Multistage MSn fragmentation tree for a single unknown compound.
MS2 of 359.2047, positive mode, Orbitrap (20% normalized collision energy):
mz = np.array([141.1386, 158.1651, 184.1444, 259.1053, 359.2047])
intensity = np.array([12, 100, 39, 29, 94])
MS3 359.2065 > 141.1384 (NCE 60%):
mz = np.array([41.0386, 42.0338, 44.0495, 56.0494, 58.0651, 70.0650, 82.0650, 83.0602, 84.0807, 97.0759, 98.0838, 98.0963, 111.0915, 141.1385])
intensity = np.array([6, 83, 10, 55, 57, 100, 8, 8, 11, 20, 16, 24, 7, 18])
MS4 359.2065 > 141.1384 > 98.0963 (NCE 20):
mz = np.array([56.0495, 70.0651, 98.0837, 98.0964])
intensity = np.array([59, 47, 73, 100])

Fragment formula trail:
C17H26F3N4O+ -(C9H9F3N2O)-> C8H17N2+ -(C2H5N)-> C6H12N+
Q: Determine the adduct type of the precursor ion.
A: [M+H]+
Q: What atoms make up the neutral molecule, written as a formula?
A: C17H25F3N4O
Q: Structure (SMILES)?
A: C1CN(C)CCN1CC(C)NC(=O)NCc1cccc(C(F)(F)F)c1
